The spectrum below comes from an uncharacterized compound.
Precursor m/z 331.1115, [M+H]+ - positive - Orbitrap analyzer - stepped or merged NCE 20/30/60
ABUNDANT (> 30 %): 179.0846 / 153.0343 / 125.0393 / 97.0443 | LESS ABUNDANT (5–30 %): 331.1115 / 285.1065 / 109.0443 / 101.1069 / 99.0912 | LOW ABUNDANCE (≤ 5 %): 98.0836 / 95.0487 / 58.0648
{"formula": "C14H19FN2O4S", "smiles": "CS(=O)(=O)N1CCCN(C(C(=O)O)c2ccc(F)cc2)CC1"}
